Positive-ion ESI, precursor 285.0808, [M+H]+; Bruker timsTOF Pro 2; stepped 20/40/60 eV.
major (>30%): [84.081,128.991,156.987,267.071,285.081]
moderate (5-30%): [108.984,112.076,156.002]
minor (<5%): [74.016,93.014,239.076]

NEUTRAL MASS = 284.0728
PRECURSOR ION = C13H15ClFN2O2+
FRAGMENTS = 267.071 C13H13ClFN2O+, 156.987 C7H3ClFO+, 156.002 C7H4ClFN+, 128.991 C6H3ClF+, 112.076 C6H10NO+, 108.984 C6H2Cl+, 84.081 C5H10N+
NEUTRAL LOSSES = H2O (water) to 267.071
FORMULA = C13H14ClFN2O2
RDBE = 7
GROUPS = amide; lactam; benzene ring; aryl fluoride; aryl chloride
SMILES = O=C(NC1CCCCNC1=O)c1ccc(Cl)cc1F
